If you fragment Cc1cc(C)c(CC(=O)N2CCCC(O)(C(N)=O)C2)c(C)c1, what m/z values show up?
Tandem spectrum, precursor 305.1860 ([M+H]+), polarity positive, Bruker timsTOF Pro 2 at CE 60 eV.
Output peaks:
[
picco 91.0546: 192 <C7H7+>
picco 100.0762: 164 <C5H10NO+>
picco 105.0703: 358 <C8H9+>
picco 115.0549: 121 <C9H7+>
picco 117.0701: 166 <C9H9+>
picco 118.0776: 124 <C9H10+>
picco 131.0860: 71 <C10H11+>
picco 133.1019: 1000 <C10H13+>
]
